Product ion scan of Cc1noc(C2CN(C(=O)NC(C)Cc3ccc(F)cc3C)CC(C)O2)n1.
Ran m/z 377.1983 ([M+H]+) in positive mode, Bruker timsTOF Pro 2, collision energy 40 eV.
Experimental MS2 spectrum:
Short, 0-5%: 82.0660 / 84.0452 / 85.0405 / 110.0360
Medium, 5-30%: 70.0661 / 72.0818 / 83.0249 / 115.0508 / 126.0649 / 151.0924 / 152.0462 / 210.0883
Tall, 30-100%: 100.0765 / 123.0612 / 184.1087
CCS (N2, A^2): 187.9
